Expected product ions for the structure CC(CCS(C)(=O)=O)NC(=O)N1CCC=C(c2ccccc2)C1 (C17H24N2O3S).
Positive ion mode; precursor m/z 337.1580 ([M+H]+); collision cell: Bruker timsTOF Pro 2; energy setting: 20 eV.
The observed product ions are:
135.0480(61),
143.0864(56),
160.1128(933),
178.0539(36),
186.0921(1000),
337.1588(280)
CCS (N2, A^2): 183.6
